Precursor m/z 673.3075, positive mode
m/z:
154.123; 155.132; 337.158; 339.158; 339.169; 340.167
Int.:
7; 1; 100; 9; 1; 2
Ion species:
[2M+H]+
Assigned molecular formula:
C17H24N2O3S
Precursor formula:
C34H49N4O6S2+
What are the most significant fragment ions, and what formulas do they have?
154.123 C9H16NO+
Which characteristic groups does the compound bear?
amide; benzene ring
Q: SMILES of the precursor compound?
CC(C(=O)N1CCCCCC1)S(=O)Cc1cccc(C(N)=O)c1
Which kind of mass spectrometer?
Bruker timsTOF Pro 2
CE:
20 eV
CCS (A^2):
252.5
